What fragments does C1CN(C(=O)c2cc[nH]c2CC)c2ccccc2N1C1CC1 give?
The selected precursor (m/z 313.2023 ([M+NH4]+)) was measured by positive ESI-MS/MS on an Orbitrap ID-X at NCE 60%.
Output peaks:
44.049 (7, C2H6N+), 55.054 (13, C4H7+), 67.054 (6, C5H7+), 69.033 (6), 70.065 (23, C4H8N+), 71.049 (12), 82.065 (20, C5H8N+), 83.073 (100, C5H9N+), 84.080 (25, C5H10N+), 96.080 (19, C6H10N+), 110.096 (5), 111.104 (5), 126.091 (16), 152.107 (9), 154.122 (36), 160.086 (10, C9H10N3+)
